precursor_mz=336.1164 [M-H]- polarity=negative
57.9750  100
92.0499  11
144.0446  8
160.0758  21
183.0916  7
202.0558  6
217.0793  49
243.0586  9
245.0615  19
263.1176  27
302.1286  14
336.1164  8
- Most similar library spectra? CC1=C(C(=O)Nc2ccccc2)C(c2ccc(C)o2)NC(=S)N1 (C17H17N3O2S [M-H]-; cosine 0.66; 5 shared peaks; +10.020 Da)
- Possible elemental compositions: C10H19N5O8 (+0.9 ppm), C11H15N9O4 (-3.0 ppm), C11H17F6N3O2 (+3.5 ppm), C19H19N3OS (-3.6 ppm), C9H14F3N9O2 (+4.2 ppm); 31 CHNOPSFCl formulas within 5 ppm
- Top-ranked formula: C19H19N3OS
- What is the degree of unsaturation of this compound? 12
- Predicted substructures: amide, benzene ring
- Structure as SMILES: CC1=C(C(=O)Nc2ccccc2)C(c2ccccc2)NC(=S)N1C
- MS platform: Orbitrap ID-X
- Which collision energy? NCE 30
